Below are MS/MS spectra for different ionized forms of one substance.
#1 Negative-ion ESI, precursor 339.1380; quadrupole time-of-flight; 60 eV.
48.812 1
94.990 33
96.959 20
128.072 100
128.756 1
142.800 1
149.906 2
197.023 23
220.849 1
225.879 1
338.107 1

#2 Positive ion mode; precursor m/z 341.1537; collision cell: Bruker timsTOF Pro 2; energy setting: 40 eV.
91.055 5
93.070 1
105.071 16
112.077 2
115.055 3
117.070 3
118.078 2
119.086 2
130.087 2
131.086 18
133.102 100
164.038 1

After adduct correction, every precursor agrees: 340.1453 from 339.1380 as [M-H]-; 340.1464 from 341.1537 as [M+H]+.
formula: C16H24N2O4S
fragments: from the [M+H]+ precursor, 133.102 C10H13+, 131.086 C10H11+, 117.070 C9H9+, 105.071 C8H9+, 91.055 C7H7+
smiles: Cc1cccc(C)c1CCNS(=O)(=O)N1CCC(C(=O)O)CC1
